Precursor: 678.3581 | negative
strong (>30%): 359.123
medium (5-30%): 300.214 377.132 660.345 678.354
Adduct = [M-H]-
Formula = C30H49N9O9
Fragments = 660.345 C30H46N9O8-, 300.214 C12H26N7O2-
Neutral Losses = H2O (water) to 660.345
Class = Carboxylic acids and derivatives / Amino acids, peptides, and analogues
Groups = carboxylic acid, amide, phenol, primary amine, guanidine, benzene ring
Name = Thymopentin
Smiles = CC(C)C(NC(=O)C(CC(=O)O)NC(=O)C(CCCCN)NC(=O)C(N)CCCN=C(N)N)C(=O)NC(Cc1ccc(O)cc1)C(=O)O
Instrument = Orbitrap ID-X
Collision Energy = 30% (normalized)
